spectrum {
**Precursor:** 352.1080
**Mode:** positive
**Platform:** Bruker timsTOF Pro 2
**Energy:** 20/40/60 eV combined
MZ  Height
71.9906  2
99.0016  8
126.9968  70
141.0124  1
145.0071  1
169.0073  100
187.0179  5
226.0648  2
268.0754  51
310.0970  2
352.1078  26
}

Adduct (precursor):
[M+H]+
Elemental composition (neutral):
C14H17N5O4S
Translate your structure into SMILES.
COC1CC(c2nc(C)no2)N(C(=O)c2csc(NC(C)=O)n2)C1
